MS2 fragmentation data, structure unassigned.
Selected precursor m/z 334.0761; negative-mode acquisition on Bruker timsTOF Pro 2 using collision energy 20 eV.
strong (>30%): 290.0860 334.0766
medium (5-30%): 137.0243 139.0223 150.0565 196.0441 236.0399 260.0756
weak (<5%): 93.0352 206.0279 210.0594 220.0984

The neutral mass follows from [M-H]- as 334.0761 + 1.0073 = 335.0834 Da.
Mass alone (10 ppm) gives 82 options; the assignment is C16H17NO5S, error +1.9 ppm, RDBE 9.
Identify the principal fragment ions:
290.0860 C15H16NO3S-, loss of carbon dioxide (CO2)
236.0399 C11H10NO3S-, loss of C5H6O2
196.0441 C9H10NO2S-, loss of C7H6O3
150.0565 C8H8NO2-, loss of C8H8O3S
139.0223 C7H7OS-, loss of C9H9NO4
Portions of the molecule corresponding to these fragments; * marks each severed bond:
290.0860 *c1cc(CN(C)C(=O)c2cc3c(s2)CCOC3)oc1C
196.0441 *N(C)C(=O)c1cc2c(s1)CCOC2
139.0223 *c1cc2c(s1)CCOC2
Formula C16H17NO5S - structure O=C(O)c1cc(CN(C)C(=O)c2cc3c(s2)CCOC3)oc1C.
Alternative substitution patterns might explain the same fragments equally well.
